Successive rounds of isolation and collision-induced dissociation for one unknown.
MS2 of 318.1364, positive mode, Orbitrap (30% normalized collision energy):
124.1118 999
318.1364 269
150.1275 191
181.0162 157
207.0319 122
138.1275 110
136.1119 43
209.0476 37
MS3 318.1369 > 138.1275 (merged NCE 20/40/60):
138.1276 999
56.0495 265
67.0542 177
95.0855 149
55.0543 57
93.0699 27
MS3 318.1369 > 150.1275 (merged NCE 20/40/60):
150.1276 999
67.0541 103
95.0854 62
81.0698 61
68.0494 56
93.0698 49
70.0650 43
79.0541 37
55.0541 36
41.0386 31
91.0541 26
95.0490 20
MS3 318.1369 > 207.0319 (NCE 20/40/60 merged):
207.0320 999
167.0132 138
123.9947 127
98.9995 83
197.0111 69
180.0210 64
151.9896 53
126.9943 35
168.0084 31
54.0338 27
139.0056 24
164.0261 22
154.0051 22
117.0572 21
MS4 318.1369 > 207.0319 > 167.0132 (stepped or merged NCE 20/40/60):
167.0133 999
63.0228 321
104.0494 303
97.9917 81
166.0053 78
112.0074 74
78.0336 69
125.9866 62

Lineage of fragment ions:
C17H21ClN3O+ -(C8H5ClN2O)-> C9H16N+
C17H21ClN3O+ -(C7H5ClN2O)-> C10H16N+
C17H21ClN3O+ -(C7H13N)-> C10H8ClN2O+ -(C2H2N)-> C8H6ClNO+
The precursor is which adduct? [M+H]+
Top-ranked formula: C17H20ClN3O
Exam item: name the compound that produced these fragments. 5-chloro-2-(3-{octahydrocyclopenta[c]pyrrol-2-yl}azetidin-1-yl)-1,3-benzoxazole
Best-matching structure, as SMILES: Clc1ccc2oc(N3CC(N4CC5CCCC5C4)C3)nc2c1
